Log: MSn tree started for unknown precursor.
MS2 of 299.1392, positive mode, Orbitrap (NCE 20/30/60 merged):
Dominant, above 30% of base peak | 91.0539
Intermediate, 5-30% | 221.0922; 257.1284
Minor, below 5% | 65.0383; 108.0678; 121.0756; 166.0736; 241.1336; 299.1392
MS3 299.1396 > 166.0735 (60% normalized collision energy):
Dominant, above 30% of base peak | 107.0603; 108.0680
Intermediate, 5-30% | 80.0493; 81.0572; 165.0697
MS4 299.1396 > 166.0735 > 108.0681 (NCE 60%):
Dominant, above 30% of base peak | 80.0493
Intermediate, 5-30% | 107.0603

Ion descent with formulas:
C17H19N2O3+ -(C9H9O)-> C8H10N2O2+ -(C2H2O2)-> C6H8N2+
Q: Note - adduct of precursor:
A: [M+H]+
Q: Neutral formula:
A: C17H18N2O3
Q: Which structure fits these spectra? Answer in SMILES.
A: O=C(COCc1ccccc1)Nc1ccc(NC(C)=O)cc1
